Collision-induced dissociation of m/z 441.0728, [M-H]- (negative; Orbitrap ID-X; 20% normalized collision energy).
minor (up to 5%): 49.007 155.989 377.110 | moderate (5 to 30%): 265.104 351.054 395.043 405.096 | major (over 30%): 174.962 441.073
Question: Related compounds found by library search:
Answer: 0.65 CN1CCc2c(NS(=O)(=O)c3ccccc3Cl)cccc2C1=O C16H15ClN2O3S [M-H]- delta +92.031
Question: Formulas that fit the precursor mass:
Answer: C14H20FN2O11P (+2.7 ppm), C21H21ClF2O4S (-3.7 ppm), C21H14N8S2 (+4.1 ppm); 180 CHNOPSFCl formulas within 5 ppm
Question: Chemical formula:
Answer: C21H21ClF2O4S
Question: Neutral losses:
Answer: ClH (hydrogen chloride) to 405.096
Question: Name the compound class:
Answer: Fatty Acyls / Fatty acids and conjugates
Question: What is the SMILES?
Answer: O=C(O)CCC1CCC(c2cc(F)ccc2F)(S(=O)(=O)c2ccc(Cl)cc2)CC1
